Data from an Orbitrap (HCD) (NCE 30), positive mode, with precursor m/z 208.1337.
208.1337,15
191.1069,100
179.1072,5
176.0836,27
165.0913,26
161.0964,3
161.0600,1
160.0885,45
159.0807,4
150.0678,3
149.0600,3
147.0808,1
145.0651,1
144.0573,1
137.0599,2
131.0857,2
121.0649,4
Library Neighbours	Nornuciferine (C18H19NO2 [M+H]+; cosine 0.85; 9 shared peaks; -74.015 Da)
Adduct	[M+H]+
Formula	C12H17NO2
Neutral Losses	H3N (ammonia) to 191.1069
Smiles	COc1cc2c(cc1OC)C(C)NCC2
Name	Salsolidine
